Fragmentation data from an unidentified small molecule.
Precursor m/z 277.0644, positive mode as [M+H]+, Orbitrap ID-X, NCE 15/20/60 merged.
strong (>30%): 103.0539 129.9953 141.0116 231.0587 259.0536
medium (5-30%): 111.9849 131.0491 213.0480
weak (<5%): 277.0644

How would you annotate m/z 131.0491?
C9H7O+
What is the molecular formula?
C13H12N2O3S
What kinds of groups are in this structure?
carboxylic acid, amide, benzene ring, thiazole
Give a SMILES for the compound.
O=C(NCC(C(=O)O)c1ccccc1)c1cscn1
